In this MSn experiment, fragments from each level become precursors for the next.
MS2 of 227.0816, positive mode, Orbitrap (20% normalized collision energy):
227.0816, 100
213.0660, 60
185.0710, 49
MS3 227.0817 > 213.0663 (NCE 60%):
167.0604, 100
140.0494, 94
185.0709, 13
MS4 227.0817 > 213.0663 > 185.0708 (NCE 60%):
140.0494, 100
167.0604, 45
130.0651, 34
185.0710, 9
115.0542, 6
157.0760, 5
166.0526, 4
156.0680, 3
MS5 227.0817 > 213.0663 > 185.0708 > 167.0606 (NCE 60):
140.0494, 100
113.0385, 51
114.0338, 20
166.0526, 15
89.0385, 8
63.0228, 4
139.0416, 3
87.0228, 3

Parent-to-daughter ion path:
C13H11N2O2+ -(CH2)-> C12H9N2O2+ -(CO)-> C11H9N2O+ -(H2O)-> C11H7N2+
Adduct: [M+H]+
Formula: C13H10N2O2
Class: Harmala alkaloids
Np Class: Alkaloids > Tryptophan alkaloids > Carboline alkaloids
Smiles: COC(=O)c1nccc2c1[nH]c1ccccc12
Name: Methyl 9H-pyrido(3,4-b)indole-1-carboxylate
Main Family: Simaroubaceae
